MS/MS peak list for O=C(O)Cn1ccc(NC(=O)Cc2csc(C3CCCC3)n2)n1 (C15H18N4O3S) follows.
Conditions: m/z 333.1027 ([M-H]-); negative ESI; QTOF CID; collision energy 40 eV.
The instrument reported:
70.996 -> 8 / 125.043 -> 2 / 126.038 -> 7 (C6H8NS-) / 138.038 -> 4 (C7H8NS-) / 164.054 -> 10 (C9H10NS-) / 166.070 -> 100 (C9H12NS-)
Ion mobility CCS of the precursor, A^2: 181.1
